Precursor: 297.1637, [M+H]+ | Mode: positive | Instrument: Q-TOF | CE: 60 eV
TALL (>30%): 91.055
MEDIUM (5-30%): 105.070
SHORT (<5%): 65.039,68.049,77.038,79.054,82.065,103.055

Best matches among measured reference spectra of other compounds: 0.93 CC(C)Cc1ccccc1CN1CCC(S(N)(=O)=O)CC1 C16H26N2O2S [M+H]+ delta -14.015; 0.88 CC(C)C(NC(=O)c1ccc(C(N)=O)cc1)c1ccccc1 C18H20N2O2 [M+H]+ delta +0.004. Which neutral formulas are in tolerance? C12H25FN2O3S (-1.9 ppm), C15H24N2O2S (+1.9 ppm), C20H21FO (-4.1 ppm), C17H22F2O2 (-8.0 ppm); 22 CHNOPSFCl formulas within 10 ppm. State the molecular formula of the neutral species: C15H24N2O2S. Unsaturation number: 5. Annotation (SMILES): CC(C)(C)c1ccccc1S(=O)(=O)N1CCC(N)CC1.
